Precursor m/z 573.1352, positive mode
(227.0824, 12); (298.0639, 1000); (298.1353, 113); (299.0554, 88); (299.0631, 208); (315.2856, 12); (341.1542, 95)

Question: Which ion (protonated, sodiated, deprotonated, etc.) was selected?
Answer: [2M+Na]+
Question: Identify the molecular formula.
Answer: C13H13N3O2S
Question: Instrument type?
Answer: Bruker timsTOF Pro 2
Question: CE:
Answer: 40 eV
Question: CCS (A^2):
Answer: 228.9
